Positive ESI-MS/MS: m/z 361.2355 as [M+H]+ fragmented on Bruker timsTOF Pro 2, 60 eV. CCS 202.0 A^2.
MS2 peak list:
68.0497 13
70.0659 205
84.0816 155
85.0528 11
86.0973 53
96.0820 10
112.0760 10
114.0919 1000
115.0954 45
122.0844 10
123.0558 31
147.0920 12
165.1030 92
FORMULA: C18H28N6O2
SMILES: Cn1cc(C(=O)Nc2cnn(CCN3CCOCC3)c2)c(C(C)(C)C)n1
NAME: 3-tert-butyl-1-methyl-N-{1-[2-(morpholin-4-yl)ethyl]-1H-pyrazol-4-yl}-1H-pyrazole-4-carboxamide
